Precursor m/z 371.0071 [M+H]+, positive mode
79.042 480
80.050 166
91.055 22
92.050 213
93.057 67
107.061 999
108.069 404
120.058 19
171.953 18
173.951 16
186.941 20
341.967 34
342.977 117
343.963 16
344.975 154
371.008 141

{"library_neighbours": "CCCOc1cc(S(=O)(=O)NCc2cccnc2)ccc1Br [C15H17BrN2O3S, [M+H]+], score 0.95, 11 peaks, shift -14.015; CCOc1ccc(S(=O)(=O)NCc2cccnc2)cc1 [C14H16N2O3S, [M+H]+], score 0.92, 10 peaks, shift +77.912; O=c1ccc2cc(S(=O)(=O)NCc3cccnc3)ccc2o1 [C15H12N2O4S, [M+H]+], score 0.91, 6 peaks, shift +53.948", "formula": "C14H15BrN2O3S", "fragments": "108.069 C6H8N2+, 107.061 C6H7N2+, 79.042 C5H5N+", "rdbe": "8", "groups": "sulfonamide, benzene ring, pyridine, aryl bromide", "smiles": "CCOc1cc(S(=O)(=O)NCc2cccnc2)ccc1Br", "instrument": "Bruker timsTOF Pro 2", "collision_energy": "40 eV", "ccs": "182.1"}
